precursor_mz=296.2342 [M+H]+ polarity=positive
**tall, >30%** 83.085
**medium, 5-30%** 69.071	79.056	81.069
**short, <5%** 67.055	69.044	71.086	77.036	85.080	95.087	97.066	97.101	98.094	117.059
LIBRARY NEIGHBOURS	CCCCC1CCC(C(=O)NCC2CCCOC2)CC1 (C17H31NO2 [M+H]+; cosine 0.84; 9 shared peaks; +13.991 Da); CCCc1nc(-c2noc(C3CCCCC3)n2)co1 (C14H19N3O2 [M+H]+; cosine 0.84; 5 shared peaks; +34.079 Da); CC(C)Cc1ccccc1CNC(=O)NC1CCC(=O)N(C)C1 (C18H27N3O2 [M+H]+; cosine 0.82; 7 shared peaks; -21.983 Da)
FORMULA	C16H29N3O2
SMILES	CC(OC)c1noc(CNC2CCCCC2C(C)(C)C)n1
NAME	2-tert-butyl-N-{[3-(1-methoxyethyl)-1,2,4-oxadiazol-5-yl]methyl}cyclohexan-1-amine
INSTRUMENT	Bruker timsTOF Pro 2
COLLISION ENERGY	60 eV
CCS	174.4
